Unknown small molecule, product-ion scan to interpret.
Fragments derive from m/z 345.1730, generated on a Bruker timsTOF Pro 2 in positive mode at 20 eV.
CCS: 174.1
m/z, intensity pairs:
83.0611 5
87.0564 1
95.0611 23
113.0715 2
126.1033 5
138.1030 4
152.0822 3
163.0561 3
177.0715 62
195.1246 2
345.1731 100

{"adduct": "[M+H]+", "formula": "C18H21FN4O2", "smiles": "Cc1c(C(C)NC(=O)N(C)Cc2cnn(C)c2)oc2ccc(F)cc12", "name": "1-[1-(5-fluoro-3-methyl-1-benzofuran-2-yl)ethyl]-3-methyl-3-[(1-methyl-1H-pyrazol-4-yl)methyl]urea"}
